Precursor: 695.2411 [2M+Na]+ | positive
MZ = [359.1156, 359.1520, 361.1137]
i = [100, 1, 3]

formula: C15H20N4O3S
instrument: Bruker timsTOF Pro 2
collision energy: 20/40/60 eV combined
ccs: 265.1
